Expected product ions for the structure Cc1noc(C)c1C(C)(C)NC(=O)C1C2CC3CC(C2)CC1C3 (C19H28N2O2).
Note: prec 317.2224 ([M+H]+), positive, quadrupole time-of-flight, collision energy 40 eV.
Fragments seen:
138.0918(100)(C8H12NO+)  180.1387(38)(C11H18NO+)  96.0811(38)(C6H10N+)  135.1174(25)(C10H15+)  159.0559(21)(C9H7N2O+)  162.1279(6)(C11H16N+)  317.2226(5)(C19H29N2O2+)  131.0610(4)(C8H7N2+)  104.0499(3)(C7H6N+)  98.0602(3)(C5H8NO+)  79.0539(3)(C6H7+)  93.0702(3)(C7H9+)  81.0571(3)(C5H7N+)  97.0652(3)  77.0387(3)  95.0733(3)(C6H9N+)
CCS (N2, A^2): 181.4
